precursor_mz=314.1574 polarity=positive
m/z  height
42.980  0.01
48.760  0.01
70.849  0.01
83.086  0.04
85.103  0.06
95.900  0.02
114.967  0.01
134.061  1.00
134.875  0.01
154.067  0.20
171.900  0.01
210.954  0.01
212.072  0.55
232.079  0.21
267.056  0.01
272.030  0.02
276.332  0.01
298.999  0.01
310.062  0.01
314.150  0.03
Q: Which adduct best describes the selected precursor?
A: [M+H]+
Q: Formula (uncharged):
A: C16H21F2NO3
Q: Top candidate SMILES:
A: Cc1cccc(OC(F)F)c1NC(=O)COC1CCCCC1
Q: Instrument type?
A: Bruker timsTOF Pro 2
Q: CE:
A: 20 eV
Q: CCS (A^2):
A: 254.8
